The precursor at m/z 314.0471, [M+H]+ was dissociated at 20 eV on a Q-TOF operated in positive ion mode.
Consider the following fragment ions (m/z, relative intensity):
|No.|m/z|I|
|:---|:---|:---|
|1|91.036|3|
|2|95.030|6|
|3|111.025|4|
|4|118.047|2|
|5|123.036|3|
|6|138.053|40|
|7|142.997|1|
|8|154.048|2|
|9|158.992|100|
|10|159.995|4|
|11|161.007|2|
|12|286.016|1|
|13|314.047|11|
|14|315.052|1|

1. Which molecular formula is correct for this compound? C11H11F4NO3S
2. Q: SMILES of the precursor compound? C(F)(F)(F)C1(NS(=O)(=O)c2ccccc2F)CCOC1
3. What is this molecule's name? 2-fluoro-N-[3-(trifluoromethyl)oxolan-3-yl]benzene-1-sulfonamide
